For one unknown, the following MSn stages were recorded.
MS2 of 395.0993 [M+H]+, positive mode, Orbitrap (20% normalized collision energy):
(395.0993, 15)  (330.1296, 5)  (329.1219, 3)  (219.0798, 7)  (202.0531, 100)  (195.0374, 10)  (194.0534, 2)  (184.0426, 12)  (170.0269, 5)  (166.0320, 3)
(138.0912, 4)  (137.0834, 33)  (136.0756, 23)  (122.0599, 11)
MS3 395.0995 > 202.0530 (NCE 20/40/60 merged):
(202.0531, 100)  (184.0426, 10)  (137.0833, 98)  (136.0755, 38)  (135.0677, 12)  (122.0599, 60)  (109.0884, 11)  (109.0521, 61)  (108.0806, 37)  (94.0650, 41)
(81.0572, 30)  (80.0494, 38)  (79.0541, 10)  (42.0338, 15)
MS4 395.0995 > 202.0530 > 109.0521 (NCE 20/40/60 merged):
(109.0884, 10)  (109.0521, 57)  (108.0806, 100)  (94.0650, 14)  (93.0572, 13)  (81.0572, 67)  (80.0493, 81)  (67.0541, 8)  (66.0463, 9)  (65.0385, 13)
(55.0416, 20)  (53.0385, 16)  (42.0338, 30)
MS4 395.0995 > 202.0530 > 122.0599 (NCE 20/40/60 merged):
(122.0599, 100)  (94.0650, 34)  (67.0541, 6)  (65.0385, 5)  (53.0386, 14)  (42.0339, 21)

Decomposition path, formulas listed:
C14H18F3N4O4S+ -(C6H6F3N3O)-> C8H12NO3S+ -(C2H5O2S)-> C6H7NO+
C14H18F3N4O4S+ -(C6H6F3N3O)-> C8H12NO3S+ -(CH4O2S)-> C7H8NO+
- Formula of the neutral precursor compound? C14H17F3N4O4S
- Report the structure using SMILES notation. [nH]1nc(C(=O)N2CC3(C2)C(C(=O)NC)CCS3(=O)=O)c(C)c1C(F)(F)F
